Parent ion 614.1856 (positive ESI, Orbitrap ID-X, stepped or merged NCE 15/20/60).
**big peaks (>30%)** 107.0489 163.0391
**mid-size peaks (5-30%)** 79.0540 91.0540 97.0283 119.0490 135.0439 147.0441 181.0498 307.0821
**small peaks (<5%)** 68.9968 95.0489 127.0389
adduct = [M+NH4]+
neutral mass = 596.1530
candidate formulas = C23H33O16P (+1.9 ppm), C30H28O13 (-2.0 ppm), C26H36Cl2F6S2 (-3.7 ppm); 465 CHNOPSFCl formulas within 5 ppm
formula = C30H28O13
precursor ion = C30H32NO13+
fragments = 307.0821 C15H15O7+, 181.0498 C9H9O4+, 163.0391 C9H7O3+, 135.0439 C8H7O2+, 107.0489 C7H7O+
class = Saccharolipids
smiles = O=C1C=CC(O)(C=CC(=O)OCC2OC(Oc3ccc(O)cc3)C(O)C(OC(=O)C=CC3(O)C=CC(=O)C=C3)C2O)C=C1
